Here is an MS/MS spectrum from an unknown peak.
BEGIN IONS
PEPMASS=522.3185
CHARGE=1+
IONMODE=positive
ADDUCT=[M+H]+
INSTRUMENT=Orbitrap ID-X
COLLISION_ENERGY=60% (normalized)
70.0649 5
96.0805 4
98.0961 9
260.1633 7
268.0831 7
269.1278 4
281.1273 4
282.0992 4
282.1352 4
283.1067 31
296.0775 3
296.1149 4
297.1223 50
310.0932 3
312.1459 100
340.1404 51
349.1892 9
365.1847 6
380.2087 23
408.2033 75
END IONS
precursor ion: C28H40N7O3+
formula: C28H39N7O3
rdbe: 13
class: Organoheterocyclic compounds > Pteridines and derivatives
groups: amide, lactam, methoxy, tertiary amine, aniline nitrogen, benzene ring, piperidine
smiles: CCC1C(=O)N(C)c2cnc(Nc3ccc(C(=O)NC4CCN(C)CC4)cc3OC)nc2N1C1CCCC1
